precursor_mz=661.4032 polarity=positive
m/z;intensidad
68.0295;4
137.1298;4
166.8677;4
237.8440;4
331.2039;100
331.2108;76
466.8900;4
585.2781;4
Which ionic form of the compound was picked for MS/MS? [2M+H]+
MolecularFormula: C16H30N2O3S
Detected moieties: amide; sulfonamide; pyrrolidine
Propose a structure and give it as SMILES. CC(=O)N(CC1CCCN1S(=O)(=O)CCC(C)(C)C)C1CC1
Which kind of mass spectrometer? Bruker timsTOF Pro 2
Energy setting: 20 eV
CCS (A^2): 254.7
